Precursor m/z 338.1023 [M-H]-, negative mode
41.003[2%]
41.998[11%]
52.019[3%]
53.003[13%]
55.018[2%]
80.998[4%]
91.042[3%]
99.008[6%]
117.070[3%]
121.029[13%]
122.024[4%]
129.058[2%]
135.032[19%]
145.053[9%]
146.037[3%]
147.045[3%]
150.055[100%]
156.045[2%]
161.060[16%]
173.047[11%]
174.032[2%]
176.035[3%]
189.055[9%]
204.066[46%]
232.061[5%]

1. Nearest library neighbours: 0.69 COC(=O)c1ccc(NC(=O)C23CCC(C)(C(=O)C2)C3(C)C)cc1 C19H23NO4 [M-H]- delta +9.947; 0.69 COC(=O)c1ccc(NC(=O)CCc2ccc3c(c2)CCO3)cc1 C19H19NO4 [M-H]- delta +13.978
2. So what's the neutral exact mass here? 339.1107
3. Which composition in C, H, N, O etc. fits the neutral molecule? C19H17NO5
4. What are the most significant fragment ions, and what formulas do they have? 204.066 C11H10NO3-, 150.055 C8H8NO2-, 135.032 C7H5NO2-
5. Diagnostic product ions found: 41.998 = cyanate
6. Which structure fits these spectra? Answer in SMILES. O=C1CC(C(=O)Nc2ccc(C(=O)OC)cc2)C(c2ccccc2)O1
7. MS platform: Orbitrap ID-X
8. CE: NCE 60%
